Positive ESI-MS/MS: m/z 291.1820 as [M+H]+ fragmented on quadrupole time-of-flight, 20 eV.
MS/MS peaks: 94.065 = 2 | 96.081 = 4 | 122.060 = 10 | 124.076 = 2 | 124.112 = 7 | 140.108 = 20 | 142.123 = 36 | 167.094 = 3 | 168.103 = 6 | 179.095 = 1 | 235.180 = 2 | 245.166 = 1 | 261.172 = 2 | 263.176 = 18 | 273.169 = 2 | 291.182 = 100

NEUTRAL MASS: 290.1743
FORMULA: C15H22N4O2
SMILES: O=C(C1CCCc2[nH]nnc21)N1CCCC1C1CCCO1
